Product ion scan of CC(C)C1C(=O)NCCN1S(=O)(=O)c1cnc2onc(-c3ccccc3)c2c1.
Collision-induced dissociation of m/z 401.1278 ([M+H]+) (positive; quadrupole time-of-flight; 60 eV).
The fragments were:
77.0392 [50%] = C6H5+;
115.0547 [25%];
128.0500 [64%];
140.0498 [70%];
141.0579 [33%];
142.0660 [22%];
143.0370 [14%];
167.0612 [32%] = C11H7N2+;
168.0449 [28%];
168.0687 [100%];
169.0525 [20%];
185.0712 [35%];
195.0560 [84%] = C12H7N2O+;
196.0638 [85%];
197.0715 [53%] = C12H9N2O+;
213.0664 [16%]
CCS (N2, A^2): 190.5
